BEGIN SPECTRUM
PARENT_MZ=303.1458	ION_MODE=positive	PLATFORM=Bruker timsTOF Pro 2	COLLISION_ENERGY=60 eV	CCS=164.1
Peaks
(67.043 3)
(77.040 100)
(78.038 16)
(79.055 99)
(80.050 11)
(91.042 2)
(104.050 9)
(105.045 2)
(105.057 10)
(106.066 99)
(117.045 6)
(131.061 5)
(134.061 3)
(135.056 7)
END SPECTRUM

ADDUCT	[M+H]+
NEUTRAL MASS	302.1379
FORMULA	C15H18N4O3
SMILES	n1cc(OC2COCC2NC(=O)c2[nH]ccc2C2CC2)c[nH]1
